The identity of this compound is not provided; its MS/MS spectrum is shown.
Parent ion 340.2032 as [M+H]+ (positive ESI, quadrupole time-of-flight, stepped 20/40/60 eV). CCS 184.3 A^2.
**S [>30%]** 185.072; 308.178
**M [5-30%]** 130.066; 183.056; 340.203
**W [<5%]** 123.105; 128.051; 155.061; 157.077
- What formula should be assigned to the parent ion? C20H26N3O2+
- Formula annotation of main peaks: 308.178 C19H22N3O+; 185.072 C11H9N2O+; 183.056 C11H7N2O+; 157.077 C10H9N2+; 128.051 C9H6N+
- Determine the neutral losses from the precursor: CH4O (methanol) to 308.178
- From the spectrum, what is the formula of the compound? C20H25N3O2
- What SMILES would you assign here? COCc1c(C(=O)N2CCCC3CCCC32)cnn1-c1ccccc1
